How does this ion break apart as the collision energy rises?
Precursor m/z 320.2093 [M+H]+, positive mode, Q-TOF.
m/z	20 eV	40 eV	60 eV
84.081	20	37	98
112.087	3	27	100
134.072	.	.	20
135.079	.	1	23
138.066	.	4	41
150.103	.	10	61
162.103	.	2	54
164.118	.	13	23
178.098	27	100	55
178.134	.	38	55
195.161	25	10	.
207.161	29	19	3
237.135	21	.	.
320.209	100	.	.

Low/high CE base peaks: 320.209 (C16H26N5O2+) / 112.087 (C5H10N3+).
formula	C16H25N5O2
smiles	CC(=O)N1CC(C(=O)N2CCCCC2c2n[nH]c(C(C)C)n2)C1
